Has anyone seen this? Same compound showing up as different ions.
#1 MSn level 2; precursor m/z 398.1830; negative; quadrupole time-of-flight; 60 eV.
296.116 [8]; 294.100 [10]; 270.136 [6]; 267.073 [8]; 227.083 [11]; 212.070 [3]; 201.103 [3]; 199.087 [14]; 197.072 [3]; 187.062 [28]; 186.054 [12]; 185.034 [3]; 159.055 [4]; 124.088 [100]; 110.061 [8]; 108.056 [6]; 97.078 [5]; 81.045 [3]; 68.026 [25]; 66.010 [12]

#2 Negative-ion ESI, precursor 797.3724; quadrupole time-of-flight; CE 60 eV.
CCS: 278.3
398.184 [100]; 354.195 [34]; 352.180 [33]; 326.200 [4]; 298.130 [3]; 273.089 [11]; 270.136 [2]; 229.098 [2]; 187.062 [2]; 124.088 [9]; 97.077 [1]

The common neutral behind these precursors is 399.1903 from 398.1830 as [M-H]-, 399.1898 from 797.3724 as [2M-H]-.
1. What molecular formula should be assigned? C20H25N5O4
2. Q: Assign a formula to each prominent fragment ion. from the [2M-H]- precursor, 398.184 C20H24N5O4-; 354.195 C19H24N5O2-; 352.180 C19H22N5O2-; 273.089 C14H13N2O4-; 124.088 C6H10N3-
3. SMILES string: CC(C)(C)n1cnc(C(=O)Nc2cccc(C(=O)N3CCCCC3C(=O)O)c2)n1
